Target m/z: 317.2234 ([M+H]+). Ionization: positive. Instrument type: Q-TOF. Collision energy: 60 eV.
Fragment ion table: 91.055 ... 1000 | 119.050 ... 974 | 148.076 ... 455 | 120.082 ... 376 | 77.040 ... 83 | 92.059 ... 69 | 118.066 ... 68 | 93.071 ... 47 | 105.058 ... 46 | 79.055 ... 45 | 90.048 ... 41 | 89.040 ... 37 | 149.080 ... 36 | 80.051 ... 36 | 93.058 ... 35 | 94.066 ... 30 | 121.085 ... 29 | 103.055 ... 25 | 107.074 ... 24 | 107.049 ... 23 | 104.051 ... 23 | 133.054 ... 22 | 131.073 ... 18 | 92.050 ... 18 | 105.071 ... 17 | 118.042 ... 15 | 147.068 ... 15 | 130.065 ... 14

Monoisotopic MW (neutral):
316.2151
Mass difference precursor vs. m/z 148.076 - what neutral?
C10H19NO
Neutral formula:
C19H28N2O2
List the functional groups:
amide, alcohol, tertiary amine, benzene ring, piperidine
Identify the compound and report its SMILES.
CNC(=O)c1cccc(CN2CCC3(CCC(O)CC3)CC2)c1
